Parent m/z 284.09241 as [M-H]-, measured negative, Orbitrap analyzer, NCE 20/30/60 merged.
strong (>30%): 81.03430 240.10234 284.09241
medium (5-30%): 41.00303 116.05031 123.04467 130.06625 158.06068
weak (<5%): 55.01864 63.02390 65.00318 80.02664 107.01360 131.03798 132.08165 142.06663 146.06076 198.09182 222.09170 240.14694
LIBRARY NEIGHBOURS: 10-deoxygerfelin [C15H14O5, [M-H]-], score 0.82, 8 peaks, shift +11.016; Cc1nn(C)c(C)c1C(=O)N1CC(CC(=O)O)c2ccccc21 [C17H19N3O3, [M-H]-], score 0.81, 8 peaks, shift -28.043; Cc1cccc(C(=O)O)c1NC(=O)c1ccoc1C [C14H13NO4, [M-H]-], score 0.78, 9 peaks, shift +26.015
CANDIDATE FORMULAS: C8H19N3O6S (+0.8 ppm), C16H15NO4 (-1.5 ppm), C8H17ClFN5O3 (-2.5 ppm), C10H24NO2PS2 (+3.8 ppm), C6H17Cl2N9 (+4.5 ppm); 18 CHNOPSFCl formulas within 5 ppm
FORMULA: C16H15NO4
FRAGMENTS: 240.10234 C15H14NO2-; 123.04467 C7H7O2-; 116.05031 C8H6N-; 81.03430 C5H5O-; 41.00303 C2HO-
RDBE: 10
GROUPS: carboxylic acid, amide, benzene ring, furan
SMILES: C(=O)(O)CC1CN(C(=O)c2ccc(C)o2)c2ccccc21
